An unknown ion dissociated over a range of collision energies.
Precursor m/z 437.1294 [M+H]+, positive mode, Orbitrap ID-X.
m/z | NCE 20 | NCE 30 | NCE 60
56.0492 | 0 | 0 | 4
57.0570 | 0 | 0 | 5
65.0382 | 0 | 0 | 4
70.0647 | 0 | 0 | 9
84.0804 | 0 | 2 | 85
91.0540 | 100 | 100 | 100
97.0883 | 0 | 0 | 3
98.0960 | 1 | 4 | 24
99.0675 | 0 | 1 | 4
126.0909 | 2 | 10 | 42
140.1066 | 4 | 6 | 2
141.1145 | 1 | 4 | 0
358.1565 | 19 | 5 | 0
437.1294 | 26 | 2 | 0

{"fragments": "126.0909 C7H12NO+; 98.0960 C6H12N+; 91.0540 C7H7+; 84.0804 C5H10N+", "formula": "C21H25ClN2O4S", "smiles": "S(=O)(=O)(NCc1ccccc1)c1ccc(OCC(=O)N2CCCCCC2)c(Cl)c1", "name": "4-[2-(1-azepanyl)-2-oxoethoxy]-N-benzyl-3-chlorobenzenesulfonamide"}
